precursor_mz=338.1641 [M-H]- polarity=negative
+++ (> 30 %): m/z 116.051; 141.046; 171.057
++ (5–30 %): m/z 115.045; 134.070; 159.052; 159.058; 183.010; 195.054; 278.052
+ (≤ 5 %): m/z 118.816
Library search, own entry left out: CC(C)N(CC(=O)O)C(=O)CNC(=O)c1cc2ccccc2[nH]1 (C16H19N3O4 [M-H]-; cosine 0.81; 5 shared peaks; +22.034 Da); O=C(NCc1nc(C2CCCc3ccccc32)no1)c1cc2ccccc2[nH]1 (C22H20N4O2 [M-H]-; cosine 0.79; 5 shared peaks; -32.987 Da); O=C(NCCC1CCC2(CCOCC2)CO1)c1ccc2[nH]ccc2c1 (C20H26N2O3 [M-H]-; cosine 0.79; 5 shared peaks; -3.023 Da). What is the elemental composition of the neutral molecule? C18H21N5O2. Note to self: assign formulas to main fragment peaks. 171.057 C10H7N2O-, 159.058 C9H7N2O-, 116.051 C8H6N-, 115.045 C8H5N-. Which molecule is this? N-{[(1R,2R,4S)-2-hydroxy-4-(4-methyl-4H-1,2,4-triazol-3-yl)cyclopentyl]methyl}-1H-indole-4-carboxamide. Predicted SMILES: [nH]1ccc2c(C(=O)NCC3CC(c4nncn4C)CC3O)cccc12. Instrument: Bruker timsTOF Pro 2. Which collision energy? 60 eV. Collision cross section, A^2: 189.9.
